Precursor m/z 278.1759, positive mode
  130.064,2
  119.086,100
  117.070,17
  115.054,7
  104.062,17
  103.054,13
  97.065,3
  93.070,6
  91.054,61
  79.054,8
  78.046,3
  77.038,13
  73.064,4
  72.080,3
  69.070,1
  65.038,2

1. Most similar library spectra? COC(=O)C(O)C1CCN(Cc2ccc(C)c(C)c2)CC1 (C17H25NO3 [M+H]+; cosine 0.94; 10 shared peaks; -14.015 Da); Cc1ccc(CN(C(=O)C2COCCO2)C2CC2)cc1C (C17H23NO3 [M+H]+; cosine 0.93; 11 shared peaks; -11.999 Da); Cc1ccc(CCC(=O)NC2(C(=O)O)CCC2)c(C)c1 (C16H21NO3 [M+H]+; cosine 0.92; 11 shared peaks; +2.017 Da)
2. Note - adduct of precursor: [M+H]+
3. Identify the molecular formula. C16H23NO3
4. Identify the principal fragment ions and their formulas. 119.086 C9H11+; 117.070 C9H9+; 104.062 C8H8+; 103.054 C8H7+; 91.054 C7H7+
5. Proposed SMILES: CCC(C)(CC(=O)O)NC(=O)Cc1cc(C)ccc1C
6. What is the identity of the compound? 3-[2-(2,5-dimethylphenyl)acetamido]-3-methylpentanoic acid
7. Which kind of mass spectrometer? Bruker timsTOF Pro 2
8. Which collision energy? 60 eV
9. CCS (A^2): 162.9
